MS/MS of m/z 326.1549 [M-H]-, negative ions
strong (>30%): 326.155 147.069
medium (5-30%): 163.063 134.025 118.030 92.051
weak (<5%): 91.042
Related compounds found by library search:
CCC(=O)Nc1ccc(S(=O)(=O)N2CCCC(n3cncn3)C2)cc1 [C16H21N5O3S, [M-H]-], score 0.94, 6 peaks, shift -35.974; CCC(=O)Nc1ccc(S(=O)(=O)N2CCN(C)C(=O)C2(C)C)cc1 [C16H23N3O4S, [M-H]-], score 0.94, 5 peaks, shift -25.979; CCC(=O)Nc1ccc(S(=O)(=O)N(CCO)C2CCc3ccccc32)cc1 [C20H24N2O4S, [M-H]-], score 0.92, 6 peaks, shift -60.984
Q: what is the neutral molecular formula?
C15H25N3O3S
Identify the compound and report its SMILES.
CCC(=O)Nc1ccc(S(=O)(=O)NCCN(CC)CC)cc1
Instrument:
Bruker timsTOF Pro 2
CE:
stepped 20/40/60 eV
Collision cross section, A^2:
178.6
